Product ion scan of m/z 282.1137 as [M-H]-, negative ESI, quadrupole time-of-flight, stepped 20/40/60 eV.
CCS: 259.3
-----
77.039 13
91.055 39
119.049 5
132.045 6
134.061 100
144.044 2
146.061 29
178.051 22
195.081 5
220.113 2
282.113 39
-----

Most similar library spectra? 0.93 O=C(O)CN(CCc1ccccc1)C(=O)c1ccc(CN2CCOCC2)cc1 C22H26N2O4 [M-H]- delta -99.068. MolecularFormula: C17H17NO3. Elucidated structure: O=C(O)CN(CCc1ccccc1)C(=O)c1ccccc1. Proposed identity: 2-[1-phenyl-N-(2-phenylethyl)formamido]acetic acid.
